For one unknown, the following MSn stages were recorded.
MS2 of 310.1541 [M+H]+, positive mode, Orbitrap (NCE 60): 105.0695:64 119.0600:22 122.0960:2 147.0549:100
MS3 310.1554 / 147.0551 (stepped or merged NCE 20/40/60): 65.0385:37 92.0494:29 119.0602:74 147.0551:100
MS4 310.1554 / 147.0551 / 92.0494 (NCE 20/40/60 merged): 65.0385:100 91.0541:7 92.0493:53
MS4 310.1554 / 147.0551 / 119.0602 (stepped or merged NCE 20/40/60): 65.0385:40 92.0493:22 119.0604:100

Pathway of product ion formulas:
C18H20N3O2+, minus C10H13NO gives C8H7N2O+, minus C2HNO gives C6H6N+
C18H20N3O2+, minus C10H13NO gives C8H7N2O+, minus CO gives C7H7N2+
{"formula": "C18H19N3O2", "smiles": "O=C(CC1Nc2ccccc2NC1=O)NCCc1ccccc1"}
